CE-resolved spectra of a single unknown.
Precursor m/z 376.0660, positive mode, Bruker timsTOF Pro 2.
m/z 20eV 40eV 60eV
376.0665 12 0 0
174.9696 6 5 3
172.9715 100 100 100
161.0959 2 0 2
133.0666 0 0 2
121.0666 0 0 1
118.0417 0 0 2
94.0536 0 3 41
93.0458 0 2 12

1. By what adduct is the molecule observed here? [M+H]+
2. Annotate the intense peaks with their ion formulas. 172.9715 C5H6BrN2+, 94.0536 C5H6N2+, 93.0458 C5H5N2+
3. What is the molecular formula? C17H18BrN3O2
4. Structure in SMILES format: COc1cccc(C2(NC(=O)Nc3ccncc3Br)CCC2)c1
